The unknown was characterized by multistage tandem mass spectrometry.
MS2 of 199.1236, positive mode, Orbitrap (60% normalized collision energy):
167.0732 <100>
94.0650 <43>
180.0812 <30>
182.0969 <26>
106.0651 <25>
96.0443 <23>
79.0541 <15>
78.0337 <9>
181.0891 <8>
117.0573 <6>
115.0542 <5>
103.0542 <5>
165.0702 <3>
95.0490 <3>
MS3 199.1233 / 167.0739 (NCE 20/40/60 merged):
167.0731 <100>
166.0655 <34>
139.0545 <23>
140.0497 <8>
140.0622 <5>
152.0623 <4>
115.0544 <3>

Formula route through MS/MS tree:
C13H15N2+, minus CH6N gives C12H9N+
What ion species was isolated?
[M+H]+
Q: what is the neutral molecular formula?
C13H14N2
How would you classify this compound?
Amines
Assigned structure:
NC(Cc1ccccn1)c1ccccc1
Which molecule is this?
Lanicemine
